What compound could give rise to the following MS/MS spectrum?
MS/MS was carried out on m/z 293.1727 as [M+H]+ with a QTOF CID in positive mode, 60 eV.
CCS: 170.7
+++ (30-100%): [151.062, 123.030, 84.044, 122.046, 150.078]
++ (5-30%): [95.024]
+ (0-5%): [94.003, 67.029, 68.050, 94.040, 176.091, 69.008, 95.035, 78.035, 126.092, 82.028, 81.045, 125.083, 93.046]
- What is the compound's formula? C13H20N6O2
- Give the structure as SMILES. O=C(NC1CCN(C(C)C)C1=O)c1nc2n(n1)CCCN2
- Best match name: N-[2-oxo-1-(propan-2-yl)pyrrolidin-3-yl]-4H,5H,6H,7H-[1,2,4]triazolo[1,5-a]pyrimidine-2-carboxamide
